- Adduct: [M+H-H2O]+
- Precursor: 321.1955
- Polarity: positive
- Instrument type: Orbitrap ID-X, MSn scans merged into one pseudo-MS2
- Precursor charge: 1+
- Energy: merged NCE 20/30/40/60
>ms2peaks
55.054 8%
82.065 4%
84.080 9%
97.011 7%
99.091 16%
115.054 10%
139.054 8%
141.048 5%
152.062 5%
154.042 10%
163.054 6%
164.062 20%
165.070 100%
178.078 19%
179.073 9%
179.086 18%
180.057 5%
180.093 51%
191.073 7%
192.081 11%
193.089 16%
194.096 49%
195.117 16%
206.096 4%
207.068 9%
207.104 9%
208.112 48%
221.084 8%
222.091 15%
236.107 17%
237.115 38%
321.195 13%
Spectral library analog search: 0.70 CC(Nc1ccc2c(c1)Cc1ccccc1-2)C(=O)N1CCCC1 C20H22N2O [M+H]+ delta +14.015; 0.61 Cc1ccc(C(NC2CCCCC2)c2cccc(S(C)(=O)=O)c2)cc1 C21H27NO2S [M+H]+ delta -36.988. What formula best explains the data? C21H26N2O2. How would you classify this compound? Benzene and substituted derivatives / Diphenylmethanes. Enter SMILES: Cc1cccc(C(O)(C(=O)NN2CCCCC2)c2cccc(C)c2)c1.
